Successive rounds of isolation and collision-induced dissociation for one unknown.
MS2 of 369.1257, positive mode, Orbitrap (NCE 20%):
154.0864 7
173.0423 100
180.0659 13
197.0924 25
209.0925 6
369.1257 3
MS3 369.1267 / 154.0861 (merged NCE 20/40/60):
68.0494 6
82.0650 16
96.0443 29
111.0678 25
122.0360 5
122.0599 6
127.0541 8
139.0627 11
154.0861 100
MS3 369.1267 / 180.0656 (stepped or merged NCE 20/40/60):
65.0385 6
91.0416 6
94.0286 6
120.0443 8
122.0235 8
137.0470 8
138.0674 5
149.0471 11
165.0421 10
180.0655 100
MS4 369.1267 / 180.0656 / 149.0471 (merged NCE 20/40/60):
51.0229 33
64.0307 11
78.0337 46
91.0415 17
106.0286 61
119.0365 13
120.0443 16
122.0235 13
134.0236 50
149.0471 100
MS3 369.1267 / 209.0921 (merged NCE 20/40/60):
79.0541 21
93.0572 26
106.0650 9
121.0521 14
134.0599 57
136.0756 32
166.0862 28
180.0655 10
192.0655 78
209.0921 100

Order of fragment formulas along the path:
C20H21N2O3S+, minus C12H9NOS gives C8H12NO2+
C20H21N2O3S+, minus C11H11NS gives C9H10NO3+, minus CH3O gives C8H7NO2+
C20H21N2O3S+, minus C10H8S gives C10H13N2O3+
{"adduct": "[M+H]+", "formula": "C20H20N2O3S", "smiles": "COc1cc(NC(=O)NCc2ccccc2-c2ccsc2)cc(OC)c1"}
